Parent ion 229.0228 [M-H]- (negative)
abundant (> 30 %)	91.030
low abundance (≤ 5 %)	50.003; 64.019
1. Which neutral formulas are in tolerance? C8H16Cl2OS (+0.8 ppm), C9H5F3N2O2 (-1.0 ppm), C7H16ClO2PS (+1.6 ppm), C10H9F2O2P (-3.2 ppm), C6H12ClFN2O2S (+3.8 ppm); 11 CHNOPSFCl formulas within 5 ppm
2. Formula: C9H5F3N2O2
3. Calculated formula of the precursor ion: C9H4F3N2O2-
4. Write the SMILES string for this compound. O=C(O)c1cccn2cc(C(F)(F)F)nc12
5. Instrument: Orbitrap ID-X
6. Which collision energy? NCE 60
